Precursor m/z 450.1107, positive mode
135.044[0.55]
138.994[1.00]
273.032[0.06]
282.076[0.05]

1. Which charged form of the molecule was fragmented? [M+H]+
2. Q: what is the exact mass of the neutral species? 449.1030
3. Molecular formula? C25H20ClNO5
4. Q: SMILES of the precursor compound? CC(C(=O)c1ccc(Cl)cc1)C1(O)C(=O)N(Cc2ccc3c(c2)OCO3)c2ccccc21
5. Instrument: Orbitrap ID-X
6. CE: NCE 20
